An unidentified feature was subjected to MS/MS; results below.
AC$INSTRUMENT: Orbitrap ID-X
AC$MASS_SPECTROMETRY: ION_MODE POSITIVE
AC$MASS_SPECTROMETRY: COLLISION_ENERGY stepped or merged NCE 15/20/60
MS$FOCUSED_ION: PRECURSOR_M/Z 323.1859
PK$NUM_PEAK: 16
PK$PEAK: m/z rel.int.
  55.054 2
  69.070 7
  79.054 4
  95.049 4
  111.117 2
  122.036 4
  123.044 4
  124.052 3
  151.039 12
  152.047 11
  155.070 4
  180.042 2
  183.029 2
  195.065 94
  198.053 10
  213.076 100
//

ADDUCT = [M+H]+
FORMULA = C18H26O5
SMILES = COc1cc(OC)c(C(=O)OC2CC(C)CC(C)C2)cc1OC
NAME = 3,5-dimethylcyclohexyl 2,4,5-trimethoxybenzoate
